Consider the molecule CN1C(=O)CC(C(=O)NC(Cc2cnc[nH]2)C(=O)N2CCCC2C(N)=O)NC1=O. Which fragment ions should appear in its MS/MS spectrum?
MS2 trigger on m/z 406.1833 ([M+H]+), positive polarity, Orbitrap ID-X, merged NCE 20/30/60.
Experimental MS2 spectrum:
strong (>30%): 70.0649 [C4H8N+] 110.0711 [C5H8N3+] 115.0863 [C5H11N2O+] 264.1086 [C11H14N5O3+] 292.1040 [C12H14N5O4+]
medium (5-30%): 83.0602 [C4H7N2+] 190.0610 [C9H8N3O2+] 406.1839 [C17H24N7O5+]
